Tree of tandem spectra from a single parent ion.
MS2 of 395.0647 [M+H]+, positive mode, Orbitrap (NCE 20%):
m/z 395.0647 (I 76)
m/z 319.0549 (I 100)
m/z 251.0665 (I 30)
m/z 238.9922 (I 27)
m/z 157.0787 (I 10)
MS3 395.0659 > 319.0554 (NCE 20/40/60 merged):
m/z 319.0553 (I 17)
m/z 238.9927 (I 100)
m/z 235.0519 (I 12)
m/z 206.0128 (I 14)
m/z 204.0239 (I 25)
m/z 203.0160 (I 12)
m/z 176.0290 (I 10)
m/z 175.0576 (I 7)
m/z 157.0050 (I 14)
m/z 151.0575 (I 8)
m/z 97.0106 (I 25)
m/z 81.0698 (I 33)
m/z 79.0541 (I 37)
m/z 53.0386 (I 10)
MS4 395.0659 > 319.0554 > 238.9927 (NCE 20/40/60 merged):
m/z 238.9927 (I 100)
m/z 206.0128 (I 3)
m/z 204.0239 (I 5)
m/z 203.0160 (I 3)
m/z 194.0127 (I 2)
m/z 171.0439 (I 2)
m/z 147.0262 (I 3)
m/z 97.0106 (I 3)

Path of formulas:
C18H20ClN2O2S2+ -(CH4N2S)-> C17H16ClO2S+ -(C6H8)-> C11H8ClO2S+
Formula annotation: C18H19ClN2O2S2. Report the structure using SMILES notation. CC1(C)CC2(CC(c3cccs3)c3cc(Cl)c(O)cc3O2)NC(=S)N1.
